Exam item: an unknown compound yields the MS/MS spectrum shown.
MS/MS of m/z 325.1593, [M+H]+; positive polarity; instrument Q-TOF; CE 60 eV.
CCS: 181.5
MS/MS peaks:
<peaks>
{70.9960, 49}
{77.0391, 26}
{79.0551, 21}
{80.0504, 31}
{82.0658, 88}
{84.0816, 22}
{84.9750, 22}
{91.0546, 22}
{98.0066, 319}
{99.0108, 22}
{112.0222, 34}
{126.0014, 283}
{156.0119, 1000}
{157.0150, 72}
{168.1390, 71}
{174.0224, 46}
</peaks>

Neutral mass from [M+H]+: 325.1593 - 1.0073 = 324.1520 Da.
Candidates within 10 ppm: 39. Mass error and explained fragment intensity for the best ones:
C16H24N2O3S +3.9 ppm, 97%
C10H25N6O2PS +7.1 ppm, 94%
C9H21FN8O2S +8.6 ppm, 91%
Of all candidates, C16H24N2O3S explains the product ions best (+3.9 ppm, RDBE 6).
Top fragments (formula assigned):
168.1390 C10H18NO+, loss of C6H7NO2S
156.0119 C6H6NO2S+, loss of C10H19NO
126.0014 C5H4NOS+, loss of C11H21NO2
112.0222 C5H6NS+, loss of C11H19NO3
98.0066 C4H4NS+, loss of C12H21NO3
82.0658 C5H8N+, loss of C11H17NO3S
80.0504 C5H6N+, loss of C11H19NO3S
The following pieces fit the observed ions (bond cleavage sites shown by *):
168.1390 *N1CCC(C2CCCOC2)CC1
156.0119 *C(=O)c1csc(COC)n1
126.0014 *c1csc(COC)n1
98.0066 *Cc1nc(*)cs1
Candidate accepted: COCc1nc(C(=O)N2CCC(C3CCCOC3)CC2)cs1, C16H24N2O3S.
